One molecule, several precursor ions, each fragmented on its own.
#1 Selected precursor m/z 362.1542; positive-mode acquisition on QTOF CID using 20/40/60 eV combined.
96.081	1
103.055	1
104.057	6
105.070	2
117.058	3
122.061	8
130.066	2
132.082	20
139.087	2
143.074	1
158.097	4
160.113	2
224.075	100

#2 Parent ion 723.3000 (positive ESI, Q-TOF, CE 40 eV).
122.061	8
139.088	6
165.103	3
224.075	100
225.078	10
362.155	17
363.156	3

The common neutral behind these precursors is 361.1469 from 362.1542 as [M+H]+, 361.1464 from 723.3000 as [2M+H]+.
Assigned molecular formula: C18H23N3O3S. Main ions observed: from the [2M+H]+ precursor, 224.075 C11H14NO2S+; 139.088 C7H11N2O+; 122.061 C7H8NO+. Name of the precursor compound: N-{1-[4-(1,1-dioxo-1lambda6,2-thiazolidin-2-yl)phenyl]ethyl}-1,2-dimethyl-1H-pyrrole-3-carboxamide. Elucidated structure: Cc1c(C(=O)NC(C)c2ccc(N3CCCS3(=O)=O)cc2)ccn1C.
